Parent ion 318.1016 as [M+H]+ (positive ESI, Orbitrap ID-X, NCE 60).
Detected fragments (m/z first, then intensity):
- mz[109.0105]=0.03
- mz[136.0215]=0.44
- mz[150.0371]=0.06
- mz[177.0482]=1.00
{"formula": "C14H15N5O2S", "smiles": "Cc1noc(CNC(=O)CN(C)c2nc3ccccc3s2)n1"}
